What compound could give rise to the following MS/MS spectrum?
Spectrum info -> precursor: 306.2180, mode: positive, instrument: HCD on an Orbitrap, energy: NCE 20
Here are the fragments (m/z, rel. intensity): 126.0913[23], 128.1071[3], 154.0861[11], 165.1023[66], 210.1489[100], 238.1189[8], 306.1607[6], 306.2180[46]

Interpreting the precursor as [M+H]+ gives M = 306.2180 - 1.0073, i.e. 305.2107 Da.
Exam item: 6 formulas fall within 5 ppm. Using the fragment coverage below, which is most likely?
C17H27N3O2 +1.3 ppm, 96%
C14H28FN3O3 -2.4 ppm, 13%
C15H32NO3P -4.1 ppm, 13%
C16H32ClNO2 -4.7 ppm, 2%
Of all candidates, C17H27N3O2 explains the product ions best (+1.3 ppm, RDBE 6).
Explained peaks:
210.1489 C12H20NO2+, loss of C5H8N2
165.1023 C9H13N2O+, loss of C8H15NO
154.0861 C8H12NO2+, loss of C9H16N2
128.1071 C7H14NO+, loss of C10H14N2O
126.0913 C7H12NO+, loss of C10H16N2O
So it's Cc1cc(C)n(CCCC(=O)N2CCC3(CCCO3)CC2)n1, which fits C17H27N3O2.
